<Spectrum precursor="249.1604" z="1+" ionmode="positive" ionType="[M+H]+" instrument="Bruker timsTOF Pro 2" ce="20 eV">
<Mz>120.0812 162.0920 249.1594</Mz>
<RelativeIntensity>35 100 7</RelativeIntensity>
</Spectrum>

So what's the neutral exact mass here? 248.1525
Formulas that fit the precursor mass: C7H20N8S (-0.2 ppm), C11H21FN2O3 (-2.0 ppm), C14H20N2O2 (+2.6 ppm); 7 CHNOPSFCl formulas within 10 ppm
Predicted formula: C14H20N2O2
Formula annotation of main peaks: 162.0920 C10H12NO+; 120.0812 C8H10N+
Losses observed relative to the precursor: C4H9NO (morpholine) to 162.0920
Putative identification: N-({4-[(morpholin-4-yl)methyl]phenyl}methyl)acetamide
Best-matching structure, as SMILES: CC(=O)NCc1ccc(CN2CCOCC2)cc1
